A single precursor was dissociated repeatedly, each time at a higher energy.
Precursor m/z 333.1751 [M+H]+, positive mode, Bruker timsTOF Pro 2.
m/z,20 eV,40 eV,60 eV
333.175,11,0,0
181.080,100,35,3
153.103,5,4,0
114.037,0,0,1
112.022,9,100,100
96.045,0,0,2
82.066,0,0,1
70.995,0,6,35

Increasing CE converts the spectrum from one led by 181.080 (C9H13N2S+) to one led by 112.022 (C5H6NS+).
Formula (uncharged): C17H24N4OS. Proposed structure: Cc1nc(CN2CCC(Oc3ccnc(CN(C)C)c3)C2)cs1.
